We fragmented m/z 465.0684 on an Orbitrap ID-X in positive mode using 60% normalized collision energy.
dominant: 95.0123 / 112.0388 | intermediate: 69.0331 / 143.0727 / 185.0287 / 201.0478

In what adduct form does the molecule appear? [M+H]+. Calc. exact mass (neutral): 464.0613. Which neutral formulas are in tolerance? C22H16N4O4S2 (-0.4 ppm), C31H13O3P (+1.9 ppm), C24H23Cl2FS2 (+1.9 ppm); 235 CHNOPSFCl formulas within 5 ppm. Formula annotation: C22H16N4O4S2. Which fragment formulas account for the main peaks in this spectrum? 201.0478 C11H9N2S+; 143.0727 C10H9N+; 112.0388 C5H6NO2+; 95.0123 C5H3O2+; 69.0331 C4H5O+. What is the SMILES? O=C(NC(=S)Nc1cccc2c(NC(=S)NC(=O)c3ccco3)cccc12)c1ccco1.
